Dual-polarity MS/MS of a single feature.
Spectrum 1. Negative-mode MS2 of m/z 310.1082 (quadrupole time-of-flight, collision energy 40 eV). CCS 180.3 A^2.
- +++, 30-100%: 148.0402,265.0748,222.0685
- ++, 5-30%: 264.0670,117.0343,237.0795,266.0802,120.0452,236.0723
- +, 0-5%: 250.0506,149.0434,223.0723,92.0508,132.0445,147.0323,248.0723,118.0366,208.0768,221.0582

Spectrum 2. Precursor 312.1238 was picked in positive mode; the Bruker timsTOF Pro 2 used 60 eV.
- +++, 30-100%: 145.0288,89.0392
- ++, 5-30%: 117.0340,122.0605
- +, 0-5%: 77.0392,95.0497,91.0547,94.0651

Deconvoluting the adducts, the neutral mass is 311.1155 from 310.1082 as [M-H]-, 311.1165 from 312.1238 as [M+H]+.
Question: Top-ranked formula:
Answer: C18H17NO4
Question: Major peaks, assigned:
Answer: from the [M-H]- precursor, 265.0748 C16H11NO3-, 264.0670 C16H10NO3-, 237.0795 C15H11NO2-, 148.0402 C8H6NO2-, 117.0343 C8H5O-
Question: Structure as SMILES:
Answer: Cc1cc(NC(=O)c2coc3ccccc23)ccc1OCCO
Question: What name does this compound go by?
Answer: N-[4-(2-hydroxyethoxy)-3-methylphenyl]-1-benzofuran-3-carboxamide
